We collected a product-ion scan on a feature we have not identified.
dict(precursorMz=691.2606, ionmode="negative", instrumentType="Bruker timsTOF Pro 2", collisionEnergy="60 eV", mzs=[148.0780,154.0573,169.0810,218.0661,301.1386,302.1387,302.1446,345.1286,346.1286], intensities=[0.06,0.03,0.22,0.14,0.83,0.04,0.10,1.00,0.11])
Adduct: [2M-H]-
Neutral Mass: 346.1351
Precursor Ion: C36H43N4O6S2-
Fragments: 301.1386 C17H21N2OS-, 169.0810 C8H13N2S-, 148.0780 C9H10NO-
Formula: C18H22N2O3S
Rdbe: 9
Groups: carboxylic acid, amide, benzene ring, thiazole
Smiles: CC(C)(C)c1nc(CNC(=O)CCc2ccc(C(=O)O)cc2)cs1
Name: 4-(2-{[(2-tert-butyl-1,3-thiazol-4-yl)methyl]carbamoyl}ethyl)benzoic acid
